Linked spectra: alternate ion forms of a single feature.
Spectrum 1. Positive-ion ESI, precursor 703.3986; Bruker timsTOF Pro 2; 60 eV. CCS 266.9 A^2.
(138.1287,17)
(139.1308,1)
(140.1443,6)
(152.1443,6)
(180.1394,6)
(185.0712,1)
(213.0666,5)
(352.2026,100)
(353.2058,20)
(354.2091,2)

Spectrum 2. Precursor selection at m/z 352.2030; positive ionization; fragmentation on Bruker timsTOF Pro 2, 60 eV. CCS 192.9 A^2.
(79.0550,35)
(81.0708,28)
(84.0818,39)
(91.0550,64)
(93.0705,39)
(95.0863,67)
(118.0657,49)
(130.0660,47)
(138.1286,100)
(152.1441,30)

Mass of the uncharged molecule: 351.1957 from 703.3986 as [2M+H]+, 351.1957 from 352.2030 as [M+H]+.
{"formula": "C21H25N3O2", "fragments": "from the [2M+H]+ precursor, 352.2026 C21H26N3O2+, 180.1394 C11H18NO+, 152.1443 C10H18N+, 140.1443 C9H18N+, 138.1287 C9H16N+", "smiles": "O=C(Cn1cncc(-c2ccccc2)c1=O)N1CCCC2CCCCC21"}
